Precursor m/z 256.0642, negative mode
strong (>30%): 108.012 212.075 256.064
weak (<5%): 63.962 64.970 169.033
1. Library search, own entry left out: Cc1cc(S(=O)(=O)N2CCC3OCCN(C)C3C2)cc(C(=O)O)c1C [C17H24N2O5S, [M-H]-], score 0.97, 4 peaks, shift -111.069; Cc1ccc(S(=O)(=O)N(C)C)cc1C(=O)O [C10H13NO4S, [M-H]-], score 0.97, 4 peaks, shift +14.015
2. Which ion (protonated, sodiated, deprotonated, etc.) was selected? [M-H]-
3. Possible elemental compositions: C12H8FN5O (+0.7 ppm), C14H12ClN3 (-1.9 ppm), C12H16FNS2 (+2.6 ppm), C11H15NO4S (-2.7 ppm), C9H9F2N5O2 (-3.7 ppm); 8 CHNOPSFCl formulas within 5 ppm
4. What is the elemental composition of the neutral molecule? C11H15NO4S
5. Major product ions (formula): 212.075 C10H14NO2S-; 108.012 C2H6NO2S-; 64.970 HO2S-; 63.962 O2S-
6. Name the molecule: 3-(dimethylsulfamoyl)-4,5-dimethylbenzoic acid
7. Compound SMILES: Cc1cc(C(=O)O)cc(S(=O)(=O)N(C)C)c1C
8. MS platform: Orbitrap ID-X
9. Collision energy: NCE 20
